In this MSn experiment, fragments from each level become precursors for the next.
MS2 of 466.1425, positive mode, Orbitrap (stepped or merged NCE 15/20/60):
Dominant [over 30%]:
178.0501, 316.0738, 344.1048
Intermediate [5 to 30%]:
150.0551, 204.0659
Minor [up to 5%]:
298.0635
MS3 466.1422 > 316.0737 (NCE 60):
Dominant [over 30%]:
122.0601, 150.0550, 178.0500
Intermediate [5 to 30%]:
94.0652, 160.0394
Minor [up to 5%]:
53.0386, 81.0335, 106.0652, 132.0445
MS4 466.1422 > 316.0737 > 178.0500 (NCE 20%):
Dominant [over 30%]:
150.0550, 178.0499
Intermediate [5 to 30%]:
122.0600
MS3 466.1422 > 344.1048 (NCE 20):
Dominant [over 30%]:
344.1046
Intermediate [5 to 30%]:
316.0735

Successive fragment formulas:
C26H25ClNO5+ -(C9H10O2)-> C17H15ClNO3+ -(C8H7Cl)-> C9H8NO3+
C26H25ClNO5+ -(C7H6O2)-> C19H19ClNO3+
{"adduct": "[M+H]+", "formula": "C26H24ClNO5", "smiles": "CCOC(=O)C1=C(C)NC2=C(C(=O)CC(c3ccc(Cl)cc3)C2)C1c1ccc2c(c1)OCO2", "name": "ethyl 4-(1,3-benzodioxol-5-yl)-7-(4-chlorophenyl)-2-methyl-5-oxo-1,4,5,6,7,8-hexahydro-3-quinolinecarboxylate"}
